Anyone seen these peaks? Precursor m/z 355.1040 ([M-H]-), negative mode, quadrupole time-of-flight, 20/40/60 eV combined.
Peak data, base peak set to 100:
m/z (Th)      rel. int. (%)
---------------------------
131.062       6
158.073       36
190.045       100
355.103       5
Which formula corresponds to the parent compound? C18H17FN4OS
Structure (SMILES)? Cc1ccccc1-n1cnnc1SCCC(=O)Nc1ccccc1F
